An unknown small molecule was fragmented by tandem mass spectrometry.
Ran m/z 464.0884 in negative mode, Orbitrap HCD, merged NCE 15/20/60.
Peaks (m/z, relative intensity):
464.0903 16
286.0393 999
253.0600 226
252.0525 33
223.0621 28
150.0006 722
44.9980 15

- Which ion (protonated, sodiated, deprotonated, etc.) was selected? [M+HCOO]-
- Candidate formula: C17H17N5O6S
- Can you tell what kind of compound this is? Nucleosides, nucleotides, and analogues / Purine nucleosides
- Which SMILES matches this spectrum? O=[N+]([O-])c1ccc(CSc2ncnc3c2ncn3C2OC(CO)C(O)C2O)cc1
